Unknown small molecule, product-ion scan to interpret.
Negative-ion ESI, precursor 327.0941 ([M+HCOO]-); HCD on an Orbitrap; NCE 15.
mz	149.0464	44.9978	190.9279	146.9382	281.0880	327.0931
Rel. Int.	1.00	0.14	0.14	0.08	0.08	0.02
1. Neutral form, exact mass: 282.0964
2. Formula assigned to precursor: C12H15N4O7-
3. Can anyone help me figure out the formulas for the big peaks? 281.0880 C11H13N4O5-, 149.0464 C6H5N4O-
4. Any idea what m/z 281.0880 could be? C11H13N4O5-
5. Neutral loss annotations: CH2O2 (formic acid from the adduct) to 281.0880
6. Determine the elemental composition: C11H14N4O5
7. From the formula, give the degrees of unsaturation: 7
8. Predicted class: Nucleosides, nucleotides, and analogues / Purine nucleosides
9. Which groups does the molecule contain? alcohol, imidazole, pyrimidine
10. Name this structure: 1-Methylinosine
11. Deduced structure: Cn1cnc2c(ncn2C2OC(CO)C(O)C2O)c1=O
